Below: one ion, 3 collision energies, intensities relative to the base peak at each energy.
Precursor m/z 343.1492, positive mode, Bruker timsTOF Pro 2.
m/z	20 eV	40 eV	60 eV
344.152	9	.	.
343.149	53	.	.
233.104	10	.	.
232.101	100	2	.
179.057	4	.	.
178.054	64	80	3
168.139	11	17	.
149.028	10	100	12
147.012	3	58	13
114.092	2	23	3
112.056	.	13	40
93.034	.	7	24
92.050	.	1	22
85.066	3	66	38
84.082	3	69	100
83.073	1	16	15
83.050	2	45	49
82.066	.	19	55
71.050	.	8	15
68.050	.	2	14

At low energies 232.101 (C10H18NO3S+) dominates the spectrum; 84.082 (C5H10N+) does so at high energies.
Q: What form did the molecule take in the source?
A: [M+H]+
Q: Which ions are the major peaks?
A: 232.101 C10H18NO3S+, 178.054 C6H12NO3S+, 149.028 C5H9O3S+, 147.012 C5H7O3S+, 112.056 C6H7FN+, 85.066 C5H9O+, 84.082 C5H10N+, 83.073 C5H9N+
Q: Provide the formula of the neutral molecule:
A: C16H23FN2O3S
Q: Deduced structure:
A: O=S(=O)(CC1CCCO1)N1CCC(Nc2ccccc2F)CC1
Q: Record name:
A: N-(2-fluorophenyl)-1-[(oxolan-2-yl)methanesulfonyl]piperidin-4-amine
